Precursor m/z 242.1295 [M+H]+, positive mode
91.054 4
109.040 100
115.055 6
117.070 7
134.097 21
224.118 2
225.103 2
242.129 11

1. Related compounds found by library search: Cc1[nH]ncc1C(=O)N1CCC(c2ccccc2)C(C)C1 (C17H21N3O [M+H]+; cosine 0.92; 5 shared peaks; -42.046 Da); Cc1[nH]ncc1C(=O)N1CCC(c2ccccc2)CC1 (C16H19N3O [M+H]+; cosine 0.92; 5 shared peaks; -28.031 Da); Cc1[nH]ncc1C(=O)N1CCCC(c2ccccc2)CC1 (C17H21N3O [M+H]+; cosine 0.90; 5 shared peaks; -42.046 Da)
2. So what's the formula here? C14H15N3O
3. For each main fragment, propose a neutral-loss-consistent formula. 134.097 C9H12N+; 117.070 C9H9+; 115.055 C9H7+; 109.040 C5H5N2O+; 91.054 C7H7+
4. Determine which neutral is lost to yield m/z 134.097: C5H4N2O
5. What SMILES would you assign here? Cc1cc(C(=O)NC2CC2c2ccccc2)[nH]n1
6. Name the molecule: 3-methyl-N-(2-phenylcyclopropyl)-1H-pyrazole-5-carboxamide
7. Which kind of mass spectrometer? Bruker timsTOF Pro 2
8. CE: 20/40/60 eV combined
9. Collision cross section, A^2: 154.7
